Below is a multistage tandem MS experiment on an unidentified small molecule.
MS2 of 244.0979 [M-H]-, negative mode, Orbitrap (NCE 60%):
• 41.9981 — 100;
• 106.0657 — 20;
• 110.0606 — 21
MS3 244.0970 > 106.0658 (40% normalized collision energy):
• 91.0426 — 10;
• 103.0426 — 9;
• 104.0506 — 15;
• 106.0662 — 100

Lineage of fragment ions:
C14H14NO3- -(C7H6O3)-> C7H8N-
What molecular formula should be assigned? C14H15NO3. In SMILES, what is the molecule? Cc1ccc(NC(=O)C2CC=CC2)cc1C(=O)O.
